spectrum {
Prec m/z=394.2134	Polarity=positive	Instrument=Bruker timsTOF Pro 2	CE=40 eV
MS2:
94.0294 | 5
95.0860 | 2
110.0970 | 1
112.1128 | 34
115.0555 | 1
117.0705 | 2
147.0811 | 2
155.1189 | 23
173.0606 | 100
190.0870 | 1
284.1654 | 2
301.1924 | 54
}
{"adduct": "[M+H]+", "formula": "C23H27N3O3", "smiles": "o1c(C(=O)NCCC2CCCN(C(=O)c3ccc[nH]3)C2)c(C)c2cccc(C)c12"}
